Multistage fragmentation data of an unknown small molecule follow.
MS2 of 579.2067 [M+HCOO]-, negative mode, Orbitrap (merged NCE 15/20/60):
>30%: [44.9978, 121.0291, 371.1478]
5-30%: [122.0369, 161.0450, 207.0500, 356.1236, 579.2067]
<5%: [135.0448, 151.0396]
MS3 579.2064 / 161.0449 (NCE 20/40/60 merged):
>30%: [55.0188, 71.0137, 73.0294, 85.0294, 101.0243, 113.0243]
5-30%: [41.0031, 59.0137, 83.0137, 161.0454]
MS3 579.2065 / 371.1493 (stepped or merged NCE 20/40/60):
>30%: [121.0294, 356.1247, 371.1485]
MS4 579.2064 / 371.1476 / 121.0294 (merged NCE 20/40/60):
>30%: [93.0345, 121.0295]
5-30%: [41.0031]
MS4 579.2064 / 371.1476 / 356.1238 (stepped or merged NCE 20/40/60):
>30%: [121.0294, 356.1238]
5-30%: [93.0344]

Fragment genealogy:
C28H35O13-, minus C22H26O8 gives C6H9O5-
C28H35O13-, minus C7H12O7 gives C21H23O6-, minus C14H18O4 gives C7H5O2-
C28H35O13-, minus C7H12O7 gives C21H23O6-, minus CH3 gives C20H20O6-
Formula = C27H34O11
Np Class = Shikimates and Phenylpropanoids / Lignans
Smiles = COc1ccc(C2OCC3C(c4ccc(OC5OC(CO)C(O)C(O)C5O)c(OC)c4)OCC23)cc1OC
Name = Phillyrin
Reported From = Forsythia suspensa, Phillyrea latifolia, Forsythia koreana, among others
